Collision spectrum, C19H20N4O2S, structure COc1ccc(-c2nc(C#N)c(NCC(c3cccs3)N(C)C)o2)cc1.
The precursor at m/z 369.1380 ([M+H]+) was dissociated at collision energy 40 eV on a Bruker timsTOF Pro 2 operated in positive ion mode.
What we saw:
* (104.0500 18)
* (109.0110 94)
* (135.0447 23)
* (136.0220 100)
* (148.0221 47)
* (163.0331 28)
* (171.0560 43)
* (199.0511 26)
Ion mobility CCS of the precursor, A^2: 193.2
